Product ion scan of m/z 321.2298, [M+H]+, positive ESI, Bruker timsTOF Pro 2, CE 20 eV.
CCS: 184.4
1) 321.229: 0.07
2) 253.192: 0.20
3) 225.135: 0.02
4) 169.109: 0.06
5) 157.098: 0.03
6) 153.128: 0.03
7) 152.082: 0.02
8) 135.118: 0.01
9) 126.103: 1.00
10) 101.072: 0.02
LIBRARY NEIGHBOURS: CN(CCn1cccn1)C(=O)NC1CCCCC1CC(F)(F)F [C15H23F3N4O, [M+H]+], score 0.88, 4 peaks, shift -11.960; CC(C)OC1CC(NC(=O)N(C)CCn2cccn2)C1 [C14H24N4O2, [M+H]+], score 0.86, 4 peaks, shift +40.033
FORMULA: C17H28N4O2
FRAGMENTS: 253.192 C14H25N2O2+, 169.109 C7H13N4O+, 157.098 C7H13N2O2+, 126.103 C6H12N3+
SMILES: CN(CCn1cccn1)C(=O)NC1CCOC2(CCCCC2)C1
